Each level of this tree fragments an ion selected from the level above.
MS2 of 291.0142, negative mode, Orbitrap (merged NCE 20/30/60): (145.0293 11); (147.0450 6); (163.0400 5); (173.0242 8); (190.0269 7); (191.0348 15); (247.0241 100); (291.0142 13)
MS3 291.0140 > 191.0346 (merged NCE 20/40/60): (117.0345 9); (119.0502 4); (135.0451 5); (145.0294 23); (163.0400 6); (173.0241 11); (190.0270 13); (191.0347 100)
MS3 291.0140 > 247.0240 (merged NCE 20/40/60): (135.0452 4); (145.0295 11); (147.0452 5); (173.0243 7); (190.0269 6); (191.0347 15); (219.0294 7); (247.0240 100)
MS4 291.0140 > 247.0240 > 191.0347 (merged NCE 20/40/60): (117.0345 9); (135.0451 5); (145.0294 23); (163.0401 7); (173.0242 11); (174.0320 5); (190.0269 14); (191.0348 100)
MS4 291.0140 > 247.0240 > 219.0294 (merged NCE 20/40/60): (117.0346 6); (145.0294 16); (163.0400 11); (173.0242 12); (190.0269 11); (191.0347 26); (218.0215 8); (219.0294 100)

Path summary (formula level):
C13H7O8- -(C3O4)-> C10H7O4-
C13H7O8- -(CO2)-> C12H7O6- -(C2O2)-> C10H7O4-
C13H7O8- -(CO2)-> C12H7O6- -(CO)-> C11H7O5-
Adduct: [M-H]-
Formula: C13H8O8
Np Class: Shikimates and Phenylpropanoids; Coumarins; Isocoumarins
Name: (1S)-7,8,9-trihydroxy-3,5-dioxo-1,2-dihydrocyclopenta[c]isochromene-1-carboxylic acid
Smiles: O=C1CC(C(=O)O)c2c1oc(=O)c1cc(O)c(O)c(O)c21
Reported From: Punica granatum, Phyllanthus niruri and 5 more
